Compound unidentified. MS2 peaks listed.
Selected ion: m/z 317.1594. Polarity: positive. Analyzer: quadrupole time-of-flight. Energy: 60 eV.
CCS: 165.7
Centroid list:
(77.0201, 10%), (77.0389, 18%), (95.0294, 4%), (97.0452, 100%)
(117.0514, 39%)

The [M+H]+ assignment implies a neutral mass of 317.1594 - 1.0073 = 316.1521 Da.
Candidate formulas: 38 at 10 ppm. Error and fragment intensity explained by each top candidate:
C9H17FN10O2 +0.4 ppm, 100%
C16H23ClF2N2 +1.1 ppm, 100%
C14H19F3N4O +3.3 ppm, 100%
C17H18F2N4 +6.9 ppm, 100%
The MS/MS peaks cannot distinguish C14H19F3N4O from C17H18F2N4. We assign C14H19F3N4O (+3.3 ppm error, RDBE 6).
Product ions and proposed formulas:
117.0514 C6H7F2+, loss of C8H13FN4O
97.0452 C6H6F+, loss of C8H14F2N4O
95.0294 C6H4F+, loss of C8H16F2N4O
77.0389 C6H5+, loss of C8H15F3N4O
77.0201 C3H3F2+, loss of C11H17FN4O
Formula C14H19F3N4O - structure n1ccn(C2CCCN(C(=O)C3(C(F)(F)F)CCCC3)C2)n1.
